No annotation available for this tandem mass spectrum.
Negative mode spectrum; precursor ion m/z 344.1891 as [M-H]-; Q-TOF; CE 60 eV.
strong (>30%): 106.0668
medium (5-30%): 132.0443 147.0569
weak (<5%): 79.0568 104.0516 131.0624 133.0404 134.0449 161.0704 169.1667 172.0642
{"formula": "C18H24FN5O", "smiles": "Cn1nccc1CN1CC(F)CC1CNC(=O)c1cc[nH]c1C1CC1"}
